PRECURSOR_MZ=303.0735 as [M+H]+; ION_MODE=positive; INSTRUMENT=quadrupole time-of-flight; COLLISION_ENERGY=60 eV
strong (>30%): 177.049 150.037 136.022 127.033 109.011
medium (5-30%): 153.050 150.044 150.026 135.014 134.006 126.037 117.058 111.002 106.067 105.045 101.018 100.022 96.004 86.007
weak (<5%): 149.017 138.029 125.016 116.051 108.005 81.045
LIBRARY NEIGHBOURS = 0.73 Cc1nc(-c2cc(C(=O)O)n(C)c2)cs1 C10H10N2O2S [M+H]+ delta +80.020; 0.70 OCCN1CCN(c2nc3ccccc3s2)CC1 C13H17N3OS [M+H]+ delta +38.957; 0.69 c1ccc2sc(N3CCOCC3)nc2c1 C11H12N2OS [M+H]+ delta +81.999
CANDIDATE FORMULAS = C14H14N4S2 (+0.8 ppm), C9H16ClFN2O6 (-6.2 ppm), C10H16F2O6S (+8.8 ppm); 62 CHNOPSFCl formulas within 10 ppm
FORMULA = C14H14N4S2
SMILES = c1ccc2sc(N3CCN(c4nccs4)CC3)nc2c1
